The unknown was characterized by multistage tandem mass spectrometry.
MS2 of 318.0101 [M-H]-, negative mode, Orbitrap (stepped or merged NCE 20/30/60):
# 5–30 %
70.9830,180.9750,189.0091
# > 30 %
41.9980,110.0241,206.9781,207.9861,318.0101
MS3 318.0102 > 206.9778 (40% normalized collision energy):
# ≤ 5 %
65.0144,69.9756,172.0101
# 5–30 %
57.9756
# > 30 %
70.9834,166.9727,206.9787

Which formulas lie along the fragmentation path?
C14H9ClN3O2S- -(C5H5NO2)-> C9H4ClN2S-
- Top-ranked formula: C14H10ClN3O2S
- What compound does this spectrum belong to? N'-[4-(4-chlorophenyl)-1,3-thiazol-2-yl]-2-furohydrazide
- Any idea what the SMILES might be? O=C(NNc1nc(-c2ccc(Cl)cc2)cs1)c1ccco1
